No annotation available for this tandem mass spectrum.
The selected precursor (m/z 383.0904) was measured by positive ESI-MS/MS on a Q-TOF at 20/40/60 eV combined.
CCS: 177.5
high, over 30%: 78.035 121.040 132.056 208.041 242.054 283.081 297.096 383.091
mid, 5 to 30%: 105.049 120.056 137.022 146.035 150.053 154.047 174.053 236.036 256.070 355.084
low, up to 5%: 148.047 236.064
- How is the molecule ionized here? [M+H]+
- Neutral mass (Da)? 382.0824
- What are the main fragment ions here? 297.096 C13H12F3N4O+; 283.081 C12H10F3N4O+; 132.056 C7H6N3+
- How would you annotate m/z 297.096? C13H12F3N4O+
- Precursor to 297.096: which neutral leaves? C2H2N2S
- State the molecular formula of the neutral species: C15H13F3N6OS
- Functional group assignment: tertiary amine; pyridine; pyrrolidine; trifluoromethyl
- Structure, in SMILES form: FC(F)(F)C1(c2nc(-c3cccnc3)no2)CCN(Cc2cnns2)C1
- Compound: 3-(5-{1-[(1,2,3-thiadiazol-5-yl)methyl]-3-(trifluoromethyl)pyrrolidin-3-yl}-1,2,4-oxadiazol-3-yl)pyridine
